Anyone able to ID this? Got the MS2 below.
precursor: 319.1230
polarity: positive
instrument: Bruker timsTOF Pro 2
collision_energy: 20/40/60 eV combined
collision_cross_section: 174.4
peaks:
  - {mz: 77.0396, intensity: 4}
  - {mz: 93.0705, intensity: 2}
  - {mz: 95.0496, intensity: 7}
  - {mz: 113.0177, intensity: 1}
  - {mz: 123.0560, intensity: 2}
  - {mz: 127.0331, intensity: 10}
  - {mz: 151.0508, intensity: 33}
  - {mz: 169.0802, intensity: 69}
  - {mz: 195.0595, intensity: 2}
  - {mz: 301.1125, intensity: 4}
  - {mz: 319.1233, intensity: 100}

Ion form [M+H]+; neutral M computed as 319.1230 - 1.0073 = 318.1157.
Searched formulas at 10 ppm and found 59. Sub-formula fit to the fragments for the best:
C12H19FN4O3S -1.5 ppm, 100%
C15H18N4O2S +2.1 ppm, 100%
C14H20ClFN2O3 +3.4 ppm, 100%
C13H20FN2O4P +3.9 ppm, 99%
Result: C15H18N4O2S (+2.1 ppm, RDBE 9). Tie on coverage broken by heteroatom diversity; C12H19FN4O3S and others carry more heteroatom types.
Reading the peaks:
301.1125 C15H17N4OS+, loss of water (H2O)
169.0802 C8H13N2S+, loss of C7H6N2O2
151.0508 C7H7N2O2+, loss of C8H12N2S
127.0331 C5H7N2S+, loss of C10H12N2O2
Substructure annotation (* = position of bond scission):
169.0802 *Nc1nc2c(s1)CC(C)CC2
151.0508 *C(=O)c1c(C)c(C)n[nH]c1=O
Identified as Cc1n[nH]c(=O)c(C(=O)Nc2nc3c(s2)CC(C)CC3)c1C (molecular formula C15H18N4O2S).
